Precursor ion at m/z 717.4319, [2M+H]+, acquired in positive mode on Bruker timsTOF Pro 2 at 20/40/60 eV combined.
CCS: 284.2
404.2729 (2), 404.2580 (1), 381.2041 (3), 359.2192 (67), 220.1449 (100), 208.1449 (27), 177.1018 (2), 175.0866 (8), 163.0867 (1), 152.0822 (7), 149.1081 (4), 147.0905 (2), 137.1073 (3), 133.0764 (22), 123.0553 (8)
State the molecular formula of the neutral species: C18H26N6O2. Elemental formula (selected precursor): C36H53N12O4+. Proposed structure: CCN1C(=O)CCC(CNC(=O)c2cc(C)n(C)n2)C1c1cnn(C)c1.
